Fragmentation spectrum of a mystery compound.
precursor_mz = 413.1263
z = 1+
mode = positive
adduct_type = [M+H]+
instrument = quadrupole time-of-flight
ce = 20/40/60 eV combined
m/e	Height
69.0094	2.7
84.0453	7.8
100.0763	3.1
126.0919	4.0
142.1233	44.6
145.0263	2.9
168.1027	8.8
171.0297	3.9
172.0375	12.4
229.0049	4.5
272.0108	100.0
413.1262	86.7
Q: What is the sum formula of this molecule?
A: C18H19F3N4O2S
Q: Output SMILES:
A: CC1CN(C(=O)Nc2nnc(-c3ccc(C(F)(F)F)cc3)s2)CC(C2CC2)O1
